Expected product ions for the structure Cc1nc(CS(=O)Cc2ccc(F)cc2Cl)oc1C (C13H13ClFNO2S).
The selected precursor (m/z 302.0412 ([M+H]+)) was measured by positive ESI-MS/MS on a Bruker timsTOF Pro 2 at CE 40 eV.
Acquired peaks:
111.0681   100
110.0603   49
143.0059   6
68.0500   4
82.0652   3
69.0336   3
